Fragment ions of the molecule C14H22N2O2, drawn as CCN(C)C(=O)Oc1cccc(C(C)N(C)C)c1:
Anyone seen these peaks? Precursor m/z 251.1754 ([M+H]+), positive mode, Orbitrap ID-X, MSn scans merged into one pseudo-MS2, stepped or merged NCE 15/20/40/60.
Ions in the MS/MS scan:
206.117 : 100 <C12H16NO2+>
86.060 : 96 <C4H8NO+>
58.029 : 85 <C2H4NO+>
46.065 : 32 <C2H8N+>
251.175 : 15 <C14H23N2O2+>
58.065 : 2 <C3H8N+>
95.049 : 2 <C6H7O+>
